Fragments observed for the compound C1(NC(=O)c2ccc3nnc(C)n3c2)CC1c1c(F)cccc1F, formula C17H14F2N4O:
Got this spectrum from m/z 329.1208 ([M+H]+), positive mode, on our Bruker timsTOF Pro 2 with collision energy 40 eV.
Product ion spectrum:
- DOMINANT (>30%): 188.0697; 133.0638; 132.0561; 127.0357
- INTERMEDIATE (5-30%): 329.1213; 201.0775; 168.0623; 162.0666; 160.0511; 159.0668; 153.0513; 148.0521; 147.0794; 141.0515; 121.0414; 93.0450
Ion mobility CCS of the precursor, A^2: 175.3
